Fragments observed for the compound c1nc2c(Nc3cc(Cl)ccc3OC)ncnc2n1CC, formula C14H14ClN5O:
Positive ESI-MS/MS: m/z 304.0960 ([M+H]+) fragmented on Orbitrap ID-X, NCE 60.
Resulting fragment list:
dominant [> 30 %]: m/z 272.070
intermediate [5–30 %]: m/z 234.030	244.038
